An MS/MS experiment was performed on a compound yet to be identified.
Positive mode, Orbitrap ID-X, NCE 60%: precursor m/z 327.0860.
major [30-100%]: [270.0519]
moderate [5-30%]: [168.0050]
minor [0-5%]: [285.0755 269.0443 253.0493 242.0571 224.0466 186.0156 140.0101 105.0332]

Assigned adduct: [M+H]+. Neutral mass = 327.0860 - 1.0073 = 326.0787 Da.
At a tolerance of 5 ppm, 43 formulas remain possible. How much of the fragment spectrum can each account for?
C16H16F2O3S -0.3 ppm, 99%
C7H18F3N4O3PS -0.6 ppm, 99%
C18H14O6 -1.0 ppm, 100%
Parsimony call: C18H14O6 (-1.0 ppm, RDBE 12) beats C16H16F2O3S, which covers the fragments equally but needs more heteroatom kinds.
Subformula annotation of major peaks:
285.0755 C16H13O5+, loss of ketene (C2H2O)
270.0519 C15H10O5+, loss of C3H5O
Fragmentation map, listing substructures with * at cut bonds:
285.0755 *Oc1cc(O)c2c(=O)cc(-c3ccccc3)oc2c1OC
270.0519 *Oc1cc(O)c2c(=O)cc(-c3ccccc3)oc2c1O*
Result: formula C18H14O6, SMILES COc1c(OC(C)=O)cc(O)c2c(=O)cc(-c3ccccc3)oc12
